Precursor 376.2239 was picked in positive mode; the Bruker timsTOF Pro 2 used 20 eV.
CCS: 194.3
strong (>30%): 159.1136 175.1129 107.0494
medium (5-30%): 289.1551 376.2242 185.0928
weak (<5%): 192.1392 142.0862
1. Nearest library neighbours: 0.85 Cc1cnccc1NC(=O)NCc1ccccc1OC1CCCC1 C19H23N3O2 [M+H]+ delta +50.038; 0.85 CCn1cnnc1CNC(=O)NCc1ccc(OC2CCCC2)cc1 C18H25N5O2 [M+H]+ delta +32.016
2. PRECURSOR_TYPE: [M+H]+
3. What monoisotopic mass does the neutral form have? 375.2158
4. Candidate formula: C20H29N3O4
5. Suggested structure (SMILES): C1CCC(Oc2ccccc2CNC(=O)NCCC(=O)N2CCOCC2)C1
